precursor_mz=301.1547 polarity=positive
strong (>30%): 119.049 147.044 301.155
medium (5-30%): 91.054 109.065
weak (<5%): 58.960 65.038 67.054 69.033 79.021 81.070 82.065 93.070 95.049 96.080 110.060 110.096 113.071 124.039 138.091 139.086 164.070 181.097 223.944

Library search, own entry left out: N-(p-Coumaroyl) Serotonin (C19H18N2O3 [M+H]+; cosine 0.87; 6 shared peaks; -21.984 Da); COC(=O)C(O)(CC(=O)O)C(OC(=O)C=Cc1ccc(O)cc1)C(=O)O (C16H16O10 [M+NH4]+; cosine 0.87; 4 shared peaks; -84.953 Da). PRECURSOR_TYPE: [M+H]+. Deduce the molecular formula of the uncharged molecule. C17H20N2O3. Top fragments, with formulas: 147.044 C9H7O2+, 119.049 C8H7O+, 109.065 C7H9O+, 91.054 C7H7+, 69.033 C4H5O+. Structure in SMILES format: O=C1CC2(CCN(C(=O)c3ccc4c(c3)COC4)CC2)CN1. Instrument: Orbitrap ID-X. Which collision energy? NCE 20/45/60 merged.
